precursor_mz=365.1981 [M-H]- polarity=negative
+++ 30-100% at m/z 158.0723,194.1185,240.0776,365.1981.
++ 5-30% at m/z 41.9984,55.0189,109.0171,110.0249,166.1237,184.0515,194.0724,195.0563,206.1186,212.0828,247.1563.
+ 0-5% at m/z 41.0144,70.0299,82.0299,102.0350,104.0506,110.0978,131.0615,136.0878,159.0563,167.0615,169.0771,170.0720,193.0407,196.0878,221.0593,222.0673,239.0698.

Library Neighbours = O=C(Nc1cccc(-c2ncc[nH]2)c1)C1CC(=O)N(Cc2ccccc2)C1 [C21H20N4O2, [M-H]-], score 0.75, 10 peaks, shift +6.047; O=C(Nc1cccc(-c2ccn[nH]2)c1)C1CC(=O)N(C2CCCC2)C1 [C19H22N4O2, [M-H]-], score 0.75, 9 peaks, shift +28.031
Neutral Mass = 366.2056
Candidate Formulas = C13H27F5N4O2 (-0.1 ppm), C21H26N4O2 (-0.5 ppm), C13H28ClFN8O (-1.3 ppm), C20H30O6 (+3.1 ppm); 20 CHNOPSFCl formulas within 5 ppm
Formula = C21H26N4O2
Diagnostic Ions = 41.9984 = cyanate
Groups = amide; lactam; benzene ring; pyrazole
Smiles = CC1CCC(N2CC(C(=O)Nc3cn[nH]c3-c3ccccc3)CC2=O)CC1
Instrument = Orbitrap ID-X, MSn scans merged into one pseudo-MS2
Collision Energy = NCE 20/40/45/60 merged
